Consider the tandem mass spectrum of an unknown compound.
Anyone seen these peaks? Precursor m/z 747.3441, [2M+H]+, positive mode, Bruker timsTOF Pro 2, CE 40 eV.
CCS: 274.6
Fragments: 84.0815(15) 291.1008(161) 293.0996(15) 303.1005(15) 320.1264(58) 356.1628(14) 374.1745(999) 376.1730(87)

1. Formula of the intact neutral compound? C19H24ClN5O
2. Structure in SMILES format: Cc1nc(C(=O)N2CCC(NCC3CC3)CC2)nn1-c1ccc(Cl)cc1
3. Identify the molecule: 1-[1-(4-chlorophenyl)-5-methyl-1H-1,2,4-triazole-3-carbonyl]-N-(cyclopropylmethyl)piperidin-4-amine
